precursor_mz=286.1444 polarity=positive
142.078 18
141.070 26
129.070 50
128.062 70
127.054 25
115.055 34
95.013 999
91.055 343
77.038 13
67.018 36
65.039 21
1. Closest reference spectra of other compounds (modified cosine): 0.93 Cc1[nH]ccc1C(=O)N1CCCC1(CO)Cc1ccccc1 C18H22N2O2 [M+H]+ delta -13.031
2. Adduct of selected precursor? [M+H]+
3. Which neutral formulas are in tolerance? C9H21ClFN5O2 (+1.2 ppm), C17H19NO3 (+2.2 ppm), C11H21F2NO5 (-5.8 ppm), C11H24ClNO5 (+9.9 ppm); 24 CHNOPSFCl formulas within 10 ppm
4. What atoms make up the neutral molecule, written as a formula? C17H19NO3
5. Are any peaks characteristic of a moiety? 91.055 = benzyl/tropylium
6. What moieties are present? amide, alcohol, benzene ring, pyrrolidine, furan
7. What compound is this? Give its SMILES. c1cccc(CC2(CO)CCCN2C(=O)c2ccoc2)c1
8. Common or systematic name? [2-benzyl-1-(furan-3-carbonyl)pyrrolidin-2-yl]methanol
9. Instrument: Bruker timsTOF Pro 2
10. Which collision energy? 60 eV
11. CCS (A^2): 161.1
